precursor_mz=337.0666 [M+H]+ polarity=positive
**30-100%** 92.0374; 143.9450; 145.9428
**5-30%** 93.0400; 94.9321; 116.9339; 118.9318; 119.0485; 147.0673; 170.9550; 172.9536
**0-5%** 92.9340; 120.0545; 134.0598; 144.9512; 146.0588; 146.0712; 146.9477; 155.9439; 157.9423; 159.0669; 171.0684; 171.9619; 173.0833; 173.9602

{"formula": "C14H17BrN4O", "fragments": "147.0673 C7H7N4+", "smiles": "CC1CN(c2nnc3ccc(Br)cn23)CC(C2CC2)O1", "instrument": "Bruker timsTOF Pro 2", "collision_energy": "60 eV", "ccs": "172.6"}
